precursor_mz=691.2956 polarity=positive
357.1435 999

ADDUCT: [2M+Na]+
FORMULA: C17H22N2O5
INSTRUMENT: Bruker timsTOF Pro 2
COLLISION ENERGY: stepped 20/40/60 eV
CCS: 249.7
